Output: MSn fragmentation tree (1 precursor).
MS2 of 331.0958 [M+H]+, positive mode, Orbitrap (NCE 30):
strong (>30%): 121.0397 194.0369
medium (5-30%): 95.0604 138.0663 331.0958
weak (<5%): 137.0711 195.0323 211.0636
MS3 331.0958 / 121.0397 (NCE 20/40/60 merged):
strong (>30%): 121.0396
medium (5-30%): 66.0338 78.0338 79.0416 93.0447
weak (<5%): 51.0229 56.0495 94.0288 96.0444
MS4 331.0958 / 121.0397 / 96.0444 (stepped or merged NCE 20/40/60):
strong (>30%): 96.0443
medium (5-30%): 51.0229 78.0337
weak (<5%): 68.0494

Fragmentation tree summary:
C16H16ClN4O2+, minus C10H11ClN2O gives C6H5N2O+
Q: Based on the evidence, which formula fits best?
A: C16H15ClN4O2
Q: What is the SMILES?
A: O=C(Nc1cccnc1)NC1CC(=O)N(c2ccc(Cl)cc2)C1
